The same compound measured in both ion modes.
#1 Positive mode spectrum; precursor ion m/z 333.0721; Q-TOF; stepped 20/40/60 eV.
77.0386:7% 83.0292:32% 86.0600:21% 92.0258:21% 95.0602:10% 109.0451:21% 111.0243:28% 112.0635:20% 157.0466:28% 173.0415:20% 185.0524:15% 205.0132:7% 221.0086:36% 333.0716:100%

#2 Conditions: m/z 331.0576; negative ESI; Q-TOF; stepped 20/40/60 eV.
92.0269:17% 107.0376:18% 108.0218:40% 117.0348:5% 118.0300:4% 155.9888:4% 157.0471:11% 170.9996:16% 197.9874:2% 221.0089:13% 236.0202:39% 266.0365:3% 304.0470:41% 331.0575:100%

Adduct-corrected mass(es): 332.0648 from 333.0721 as [M+H]+, 332.0649 from 331.0576 as [M-H]-.
FORMULA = C13H14F2N2O4S
FRAGMENTS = from the [M+H]+ precursor, 221.0086 C8H7F2O3S+, 157.0466 C8H7F2O+, 112.0635 C5H8N2O+, 109.0451 C7H6F+, 92.0258 C6H4O+
SMILES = Cc1noc(NS(=O)(=O)c2ccc(OCC(F)F)cc2)c1C
